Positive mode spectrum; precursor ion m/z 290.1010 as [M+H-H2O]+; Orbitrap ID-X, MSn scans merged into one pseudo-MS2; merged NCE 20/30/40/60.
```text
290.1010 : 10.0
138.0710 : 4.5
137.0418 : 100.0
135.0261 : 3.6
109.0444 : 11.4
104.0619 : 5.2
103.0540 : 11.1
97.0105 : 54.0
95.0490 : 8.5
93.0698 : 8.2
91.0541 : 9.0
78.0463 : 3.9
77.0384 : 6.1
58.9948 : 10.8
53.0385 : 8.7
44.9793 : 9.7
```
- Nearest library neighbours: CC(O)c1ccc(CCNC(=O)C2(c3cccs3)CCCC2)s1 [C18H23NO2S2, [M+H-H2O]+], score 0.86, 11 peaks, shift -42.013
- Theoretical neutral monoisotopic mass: 307.1042
- Which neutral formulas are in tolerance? C16H18FNO2S (+0.2 ppm), C10H21Cl2F2N3O (+4.3 ppm), C11H13F4N5O (-4.3 ppm); 19 CHNOPSFCl formulas within 5 ppm
- Based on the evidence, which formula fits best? C16H18FNO2S
- Structurally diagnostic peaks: 109.0444 = fluorobenzyl; 91.0541 = benzyl/tropylium; 77.0384 = phenyl
- RDBE: 8
- Canonical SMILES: CC(O)(CNC(=O)Cc1ccc(F)cc1)Cc1ccsc1
